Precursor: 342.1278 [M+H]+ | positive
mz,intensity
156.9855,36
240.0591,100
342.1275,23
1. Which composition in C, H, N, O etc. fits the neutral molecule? C17H21ClFNO3
2. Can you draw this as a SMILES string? O=C(c1c(F)cccc1Cl)N1CCC(OCC2CCCO2)CC1
3. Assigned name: 1-(2-chloro-6-fluorobenzoyl)-4-[(oxolan-2-yl)methoxy]piperidine
4. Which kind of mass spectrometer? Bruker timsTOF Pro 2
5. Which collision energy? 20 eV
6. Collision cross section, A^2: 170.0
